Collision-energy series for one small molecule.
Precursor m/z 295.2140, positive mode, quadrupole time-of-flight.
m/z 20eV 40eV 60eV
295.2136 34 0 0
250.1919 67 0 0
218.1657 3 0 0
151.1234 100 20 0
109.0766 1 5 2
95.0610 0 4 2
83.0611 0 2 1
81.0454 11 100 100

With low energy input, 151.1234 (C9H15N2+) is the prominent product ion; with high energy input, 81.0454 (C4H5N2+) is.
1. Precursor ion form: [M+H]+
2. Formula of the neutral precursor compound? C15H26N4O2
3. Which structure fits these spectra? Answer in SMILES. CCC(CC)n1ccc(CN2CC(OC)CC2C(N)=O)n1
